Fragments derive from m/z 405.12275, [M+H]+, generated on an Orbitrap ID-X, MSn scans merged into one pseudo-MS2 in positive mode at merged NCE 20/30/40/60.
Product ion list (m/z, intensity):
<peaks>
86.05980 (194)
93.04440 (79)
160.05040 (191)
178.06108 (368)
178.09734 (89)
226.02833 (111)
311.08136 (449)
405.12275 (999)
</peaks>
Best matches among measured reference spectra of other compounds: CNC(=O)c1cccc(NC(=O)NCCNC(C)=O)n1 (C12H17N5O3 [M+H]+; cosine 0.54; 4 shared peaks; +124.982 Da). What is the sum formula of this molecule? C18H20N4O5S. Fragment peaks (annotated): 311.08136 C12H15N4O4S+, 226.02833 C8H8N3O3S+, 178.06108 C8H8N3O2+, 160.05040 C8H6N3O+, 86.05980 C4H8NO+. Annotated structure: c1(=O)n(CCOc2ccccc2)nc2ccc(S(=O)(=O)N3CCOCC3)cn12.
